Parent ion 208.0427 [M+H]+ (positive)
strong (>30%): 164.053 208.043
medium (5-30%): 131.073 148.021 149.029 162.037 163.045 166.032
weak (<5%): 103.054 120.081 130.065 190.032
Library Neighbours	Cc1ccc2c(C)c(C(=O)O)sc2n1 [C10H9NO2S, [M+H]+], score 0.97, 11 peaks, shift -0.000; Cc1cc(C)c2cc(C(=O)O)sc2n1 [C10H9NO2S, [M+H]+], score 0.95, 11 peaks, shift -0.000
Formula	C10H9NO2S
Fragments	190.032 C10H8NOS+; 166.032 C8H8NOS+; 164.053 C9H10NS+; 163.045 C9H9NS+; 162.037 C9H8NS+; 149.029 C8H7NS+; 148.021 C8H6NS+
Smiles	Cc1ccnc2sc(C(=O)O)c(C)c12
Name	3,4-dimethylthieno[2,3-b]pyridine-2-carboxylic acid
Instrument	Orbitrap ID-X
Collision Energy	NCE 45
